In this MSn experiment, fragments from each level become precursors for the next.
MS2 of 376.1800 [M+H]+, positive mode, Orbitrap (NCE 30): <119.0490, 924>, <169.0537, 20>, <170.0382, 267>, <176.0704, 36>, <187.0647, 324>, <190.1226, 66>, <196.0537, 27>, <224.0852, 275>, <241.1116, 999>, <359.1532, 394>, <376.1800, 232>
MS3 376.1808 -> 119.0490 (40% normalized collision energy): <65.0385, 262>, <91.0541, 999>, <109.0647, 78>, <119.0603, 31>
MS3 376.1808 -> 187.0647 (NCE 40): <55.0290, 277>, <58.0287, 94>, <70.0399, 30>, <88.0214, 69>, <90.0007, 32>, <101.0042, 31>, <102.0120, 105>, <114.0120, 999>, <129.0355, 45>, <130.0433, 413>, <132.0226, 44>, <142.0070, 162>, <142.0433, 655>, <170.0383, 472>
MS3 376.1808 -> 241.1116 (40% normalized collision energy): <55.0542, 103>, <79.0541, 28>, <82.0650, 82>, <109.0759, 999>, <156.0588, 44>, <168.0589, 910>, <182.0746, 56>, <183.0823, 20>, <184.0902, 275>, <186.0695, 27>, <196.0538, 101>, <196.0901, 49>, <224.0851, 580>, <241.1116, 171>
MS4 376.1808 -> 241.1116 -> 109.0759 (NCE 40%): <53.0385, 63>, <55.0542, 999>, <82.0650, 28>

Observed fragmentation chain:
C18H26N5O2S+ -(C10H19N5OS)-> C8H7O+
C18H26N5O2S+ -(C12H15NO)-> C6H11N4OS+
C18H26N5O2S+ -(C8H9NO)-> C10H17N4OS+
Formula: C18H25N5O2S. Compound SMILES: CCn1c(SCC(N)=O)nnc1C(NC(=O)c1cccc(C)c1)C(C)C.
